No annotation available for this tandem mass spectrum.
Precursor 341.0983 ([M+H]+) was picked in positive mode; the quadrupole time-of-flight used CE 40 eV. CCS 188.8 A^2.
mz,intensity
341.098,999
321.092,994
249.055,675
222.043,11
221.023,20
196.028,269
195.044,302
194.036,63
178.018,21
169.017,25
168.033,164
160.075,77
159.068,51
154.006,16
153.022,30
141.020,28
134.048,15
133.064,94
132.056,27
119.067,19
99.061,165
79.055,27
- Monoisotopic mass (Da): 340.0902
- NEUTRAL_LOSSES: FH (hydrogen fluoride) to 321.092
- Elemental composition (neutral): C15H15ClF2N4O
- What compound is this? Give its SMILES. O=C(Nc1ccc(-n2cncn2)c(Cl)c1)C1CCC(F)(F)CC1
